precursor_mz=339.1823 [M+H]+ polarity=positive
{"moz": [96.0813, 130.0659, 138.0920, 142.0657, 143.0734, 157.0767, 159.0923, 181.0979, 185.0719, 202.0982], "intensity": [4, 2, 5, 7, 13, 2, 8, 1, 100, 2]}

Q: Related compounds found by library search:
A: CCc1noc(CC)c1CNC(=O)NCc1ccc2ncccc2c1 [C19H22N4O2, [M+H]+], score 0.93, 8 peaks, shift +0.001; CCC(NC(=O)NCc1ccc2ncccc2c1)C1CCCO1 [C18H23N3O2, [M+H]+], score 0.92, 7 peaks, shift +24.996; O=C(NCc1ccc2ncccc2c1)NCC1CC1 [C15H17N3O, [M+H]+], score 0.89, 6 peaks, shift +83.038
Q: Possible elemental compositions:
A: C11H24ClFN8O (+1.4 ppm), C19H22N4O2 (+2.2 ppm), C18H26O6 (+6.2 ppm); 38 CHNOPSFCl formulas within 10 ppm
Q: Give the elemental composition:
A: C19H22N4O2
Q: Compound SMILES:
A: CCC(NC(=O)NCc1ccc2ncccc2c1)c1c(C)noc1C
Q: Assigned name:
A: 3-[1-(3,5-dimethyl-1,2-oxazol-4-yl)propyl]-1-[(quinolin-6-yl)methyl]urea
Q: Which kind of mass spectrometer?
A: Bruker timsTOF Pro 2
Q: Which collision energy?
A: 40 eV
Q: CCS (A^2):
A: 174.7
